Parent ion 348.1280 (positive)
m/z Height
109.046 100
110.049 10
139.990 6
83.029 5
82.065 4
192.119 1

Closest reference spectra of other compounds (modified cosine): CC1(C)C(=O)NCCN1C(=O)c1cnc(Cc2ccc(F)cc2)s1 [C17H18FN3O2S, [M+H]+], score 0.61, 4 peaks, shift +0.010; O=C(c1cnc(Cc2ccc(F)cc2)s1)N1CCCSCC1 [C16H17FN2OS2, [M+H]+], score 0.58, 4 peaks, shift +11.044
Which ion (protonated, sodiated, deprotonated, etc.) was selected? [M+H]+
Candidate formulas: C18H19ClFN3O (+1.9 ppm), C16H24ClFNO2P (-2.9 ppm), C10H17N7O7 (+5.1 ppm); 70 CHNOPSFCl formulas within 10 ppm
Formula: C18H19ClFN3O
Output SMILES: O=C(NC1CCN(Cc2ccccc2F)CC1)c1cnccc1Cl
MS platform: Bruker timsTOF Pro 2
Energy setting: 40 eV
CCS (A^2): 183.3
